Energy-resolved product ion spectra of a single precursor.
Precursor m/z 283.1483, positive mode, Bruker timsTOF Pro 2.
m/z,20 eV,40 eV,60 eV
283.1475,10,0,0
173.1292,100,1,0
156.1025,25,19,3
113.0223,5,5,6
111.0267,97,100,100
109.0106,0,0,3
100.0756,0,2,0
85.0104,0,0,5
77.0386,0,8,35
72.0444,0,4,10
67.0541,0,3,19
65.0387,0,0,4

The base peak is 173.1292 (C8H17N2O2+) when the collision energy is low and 111.0267 (C6H7S+) when it is high.
- Name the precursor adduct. [M+H]+
- Main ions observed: 173.1292 C8H17N2O2+; 156.1025 C8H14NO2+; 111.0267 C6H7S+; 77.0386 C6H5+; 67.0541 C5H7+
- Proposed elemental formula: C14H22N2O2S
- Give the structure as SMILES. CC(NCC1CCC(C(=O)N(C)C)O1)c1cccs1
